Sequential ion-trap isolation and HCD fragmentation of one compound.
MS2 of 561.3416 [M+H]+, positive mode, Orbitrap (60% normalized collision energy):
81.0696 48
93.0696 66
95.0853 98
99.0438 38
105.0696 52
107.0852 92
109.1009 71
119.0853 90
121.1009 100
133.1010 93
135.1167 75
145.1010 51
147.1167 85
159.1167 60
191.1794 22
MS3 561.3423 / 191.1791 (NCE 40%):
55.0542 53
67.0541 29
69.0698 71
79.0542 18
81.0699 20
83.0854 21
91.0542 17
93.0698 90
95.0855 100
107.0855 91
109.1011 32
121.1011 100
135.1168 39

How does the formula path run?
C32H49O8+, minus C18H26O8 gives C14H23+
Determine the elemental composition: C32H48O8. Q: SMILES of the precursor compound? CC(=O)OC1CC2C3(C)CCC(OC(=O)CC(=O)O)C(C)(C)C3CCC2(C)C2(C)CCC(C3(C)CCC(=O)O3)C12. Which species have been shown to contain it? Betula pendula.
